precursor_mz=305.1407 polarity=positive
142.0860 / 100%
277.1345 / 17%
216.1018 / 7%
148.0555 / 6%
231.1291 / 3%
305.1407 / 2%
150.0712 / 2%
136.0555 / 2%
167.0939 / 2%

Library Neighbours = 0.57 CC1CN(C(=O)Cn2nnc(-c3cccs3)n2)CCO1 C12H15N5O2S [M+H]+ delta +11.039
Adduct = [M+H]+
Formula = C15H17FN4O2
Precursor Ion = C15H18FN4O2+
Fragments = 142.0860 C7H12NO2+
Smiles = O=C(O)C1CCN(Cc2cnnn2-c2ccccc2F)CC1
Instrument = Orbitrap ID-X
Collision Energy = 20% (normalized)
